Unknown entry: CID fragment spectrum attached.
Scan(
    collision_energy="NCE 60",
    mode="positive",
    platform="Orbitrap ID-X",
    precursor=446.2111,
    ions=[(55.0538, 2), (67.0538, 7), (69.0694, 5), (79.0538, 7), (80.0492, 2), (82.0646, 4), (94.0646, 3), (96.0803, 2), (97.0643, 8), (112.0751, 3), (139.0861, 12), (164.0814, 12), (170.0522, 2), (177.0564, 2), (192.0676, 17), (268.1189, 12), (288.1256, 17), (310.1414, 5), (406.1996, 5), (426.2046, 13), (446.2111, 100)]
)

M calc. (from [M+H]+): 446.2111 - 1.0073 = 445.2038 Da
Mass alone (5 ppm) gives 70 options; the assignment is C21H25F2N7O2, error +0.1 ppm, RDBE 12.
Sub-formulas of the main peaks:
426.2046 C21H25FN7O2+, loss of hydrogen fluoride (FH)
406.1996 C21H24N7O2+, loss of F2H2
310.1414 C15H16N7O+, loss of C6H10F2O
268.1189 C14H14N5O+, loss of C7H12F2N2O
97.0643 C6H9O+, loss of C15H17F2N7O
79.0538 C6H7+, loss of C15H19F2N7O2
67.0538 C5H7+, loss of C16H19F2N7O2
Best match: Nc1cc(C(F)F)c(-c2nc(N3C4CCC3COC4)nc(N3C4CCC3COC4)n2)cn1 [C21H25F2N7O2]
